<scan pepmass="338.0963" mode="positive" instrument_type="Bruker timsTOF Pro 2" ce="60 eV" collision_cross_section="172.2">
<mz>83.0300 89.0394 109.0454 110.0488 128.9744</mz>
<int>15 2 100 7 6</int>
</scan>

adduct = [M+H]+
formula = C17H17ClFNO3
name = 2-chloro-N-[(4-fluorophenyl)methyl]-N-(oxan-4-yl)furan-3-carboxamide
smiles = O=C(c1ccoc1Cl)N(Cc1ccc(F)cc1)C1CCOCC1
